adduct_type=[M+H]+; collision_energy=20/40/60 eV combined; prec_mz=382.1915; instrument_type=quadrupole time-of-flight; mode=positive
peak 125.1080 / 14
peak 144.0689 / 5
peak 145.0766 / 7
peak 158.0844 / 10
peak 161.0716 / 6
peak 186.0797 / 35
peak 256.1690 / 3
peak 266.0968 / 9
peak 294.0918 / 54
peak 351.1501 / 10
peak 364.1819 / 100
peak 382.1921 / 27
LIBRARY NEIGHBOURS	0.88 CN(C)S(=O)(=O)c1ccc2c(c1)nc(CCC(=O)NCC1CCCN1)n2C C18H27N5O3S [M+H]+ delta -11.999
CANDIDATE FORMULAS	C17H27N5O3S (+2.0 ppm), C13H26F2N7O2P (-3.0 ppm), C15H29F5NO2P (-3.6 ppm), C20H23F4N3 (+3.7 ppm), C13H29ClN7O2P (+8.8 ppm); 60 CHNOPSFCl formulas within 10 ppm
FORMULA	C17H27N5O3S
NEUTRAL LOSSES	H2O (water) to 364.1819
SMILES	CC(CN)N(C)C(=O)CCc1nc2cc(S(=O)(=O)N(C)C)ccc2n1C
